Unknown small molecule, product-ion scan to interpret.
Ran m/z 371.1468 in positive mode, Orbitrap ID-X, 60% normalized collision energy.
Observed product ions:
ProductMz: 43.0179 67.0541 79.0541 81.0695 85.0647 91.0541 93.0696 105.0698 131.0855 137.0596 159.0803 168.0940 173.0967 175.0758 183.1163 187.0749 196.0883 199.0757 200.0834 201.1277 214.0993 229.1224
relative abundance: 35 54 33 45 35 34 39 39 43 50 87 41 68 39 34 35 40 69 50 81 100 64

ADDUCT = [M+Na]+
PRECURSOR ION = C19H24NaO6+
FORMULA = C19H24O6
RDBE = 8
CLASS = Lipids and lipid-like molecules > Prenol lipids > Sesquiterpenoids
GROUPS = ester, ketone, furan
SMILES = CC(=O)OC1CCC(C)C2(C)C(OC(C)=O)c3c(C)coc3C(=O)C12
